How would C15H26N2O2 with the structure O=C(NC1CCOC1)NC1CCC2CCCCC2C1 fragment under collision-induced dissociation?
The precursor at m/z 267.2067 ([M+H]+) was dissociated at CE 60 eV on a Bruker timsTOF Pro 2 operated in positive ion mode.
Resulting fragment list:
moz:81.0702; i:100; ion:C6H9+ / moz:95.0861; i:85; ion:C7H11+ / moz:79.0546; i:52; ion:C6H7+ / moz:67.0547; i:38; ion:C5H7+ / moz:71.0495; i:28; ion:C4H7O+ / moz:88.0762; i:18; ion:C4H10NO+ / moz:77.0385; i:16; ion:C6H5+ / moz:70.0651; i:13; ion:C4H8N+ / moz:93.0695; i:11; ion:C7H9+ / moz:65.0383; i:7; ion:C5H5+ / moz:91.0534; i:6; ion:C7H7+
CCS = 169.6
